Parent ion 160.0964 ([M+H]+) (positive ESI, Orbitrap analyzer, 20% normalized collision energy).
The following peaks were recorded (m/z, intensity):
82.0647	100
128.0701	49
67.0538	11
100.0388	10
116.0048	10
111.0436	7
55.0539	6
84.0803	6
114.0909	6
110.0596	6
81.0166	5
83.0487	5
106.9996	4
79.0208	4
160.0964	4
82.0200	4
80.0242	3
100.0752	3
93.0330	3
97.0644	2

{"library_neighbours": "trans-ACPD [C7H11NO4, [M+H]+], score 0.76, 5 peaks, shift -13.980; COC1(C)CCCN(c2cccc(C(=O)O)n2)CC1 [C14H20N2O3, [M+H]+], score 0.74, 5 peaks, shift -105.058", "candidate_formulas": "C7H13NO3 (-2.6 ppm)", "formula": "C7H13NO3", "fragments": "128.0701 C6H10NO2+; 114.0909 C6H12NO+; 111.0436 C6H7O2+; 100.0388 C4H6NO2+; 84.0803 C5H10N+; 82.0647 C5H8N+; 67.0538 C5H7+; 55.0539 C4H7+", "smiles": "C1(OC)(C(N)C(=O)O)CCC1"}
